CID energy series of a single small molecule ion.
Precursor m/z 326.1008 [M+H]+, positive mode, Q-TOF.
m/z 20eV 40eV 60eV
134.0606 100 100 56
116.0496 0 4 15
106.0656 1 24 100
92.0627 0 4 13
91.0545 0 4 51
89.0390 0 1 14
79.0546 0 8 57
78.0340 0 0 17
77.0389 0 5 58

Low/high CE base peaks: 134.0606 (C8H8NO+) / 106.0656 (C7H8N+).
- What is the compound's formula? C16H14F3NO3
- Give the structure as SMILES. O=C(N)c1cccc(COc2ccccc2OCC(F)(F)F)c1
